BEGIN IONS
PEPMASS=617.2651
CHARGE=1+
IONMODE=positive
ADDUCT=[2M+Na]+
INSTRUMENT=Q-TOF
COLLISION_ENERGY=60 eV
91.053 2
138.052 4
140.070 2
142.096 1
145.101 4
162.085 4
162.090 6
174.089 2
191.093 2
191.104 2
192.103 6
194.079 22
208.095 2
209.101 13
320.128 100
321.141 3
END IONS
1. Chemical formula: C15H20FNO4
2. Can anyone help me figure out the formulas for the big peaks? 194.079 C8H13NNaO3+; 162.090 C10H12NO+; 138.052 C5H9NNaO2+
3. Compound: 2-(2-fluorophenoxy)-1-[3-hydroxy-3-(hydroxymethyl)pyrrolidin-1-yl]butan-1-one
4. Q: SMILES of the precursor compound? CCC(Oc1ccccc1F)C(=O)N1CCC(O)(CO)C1
